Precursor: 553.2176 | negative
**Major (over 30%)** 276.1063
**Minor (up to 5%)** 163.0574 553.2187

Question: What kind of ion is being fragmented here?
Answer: [2M-H]-
Question: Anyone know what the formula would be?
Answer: C12H17F2NO4
Question: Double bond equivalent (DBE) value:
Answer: 4
Question: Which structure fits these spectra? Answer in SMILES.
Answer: O=C(O)C1COCCN1C(=O)C1CCC(F)(F)CC1
Question: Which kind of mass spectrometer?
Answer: Bruker timsTOF Pro 2
Question: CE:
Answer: 20 eV
Question: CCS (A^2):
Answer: 220.7
